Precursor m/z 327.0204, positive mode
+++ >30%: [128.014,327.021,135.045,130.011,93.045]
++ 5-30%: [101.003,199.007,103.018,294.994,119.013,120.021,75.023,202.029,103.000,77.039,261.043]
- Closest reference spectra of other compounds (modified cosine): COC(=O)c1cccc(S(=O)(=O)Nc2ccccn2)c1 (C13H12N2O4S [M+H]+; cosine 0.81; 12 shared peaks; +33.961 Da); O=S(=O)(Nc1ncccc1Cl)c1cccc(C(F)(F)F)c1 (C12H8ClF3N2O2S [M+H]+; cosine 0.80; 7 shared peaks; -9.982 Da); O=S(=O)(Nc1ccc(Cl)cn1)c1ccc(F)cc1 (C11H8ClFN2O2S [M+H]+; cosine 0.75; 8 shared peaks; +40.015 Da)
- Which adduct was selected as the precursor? [M+H]+
- Neutral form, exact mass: 326.0128
- Assigned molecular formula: C13H11ClN2O4S
- List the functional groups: ester; methoxy; sulfonamide; benzene ring; pyridine; aryl chloride
- Output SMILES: COC(=O)c1cccc(S(=O)(=O)Nc2ncccc2Cl)c1
- Instrument: Bruker timsTOF Pro 2
- Which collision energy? stepped 20/40/60 eV
- CCS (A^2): 169.2
